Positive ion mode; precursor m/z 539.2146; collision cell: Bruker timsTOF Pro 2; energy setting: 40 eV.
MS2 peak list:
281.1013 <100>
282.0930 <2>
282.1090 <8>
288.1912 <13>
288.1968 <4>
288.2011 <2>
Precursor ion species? [2M+Na]+
What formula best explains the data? C13H14N4O2
Annotate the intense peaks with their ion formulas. 281.1013 C13H14N4NaO2+
